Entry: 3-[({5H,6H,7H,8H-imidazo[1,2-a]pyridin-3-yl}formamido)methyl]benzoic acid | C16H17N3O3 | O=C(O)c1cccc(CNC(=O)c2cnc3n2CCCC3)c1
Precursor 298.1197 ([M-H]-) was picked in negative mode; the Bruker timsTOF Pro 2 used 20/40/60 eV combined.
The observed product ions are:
226.099=100.0;298.121=73.7;254.131=27.0;93.046=16.8;121.078=15.5;164.084=7.4;104.050=2.6;213.091=2.6
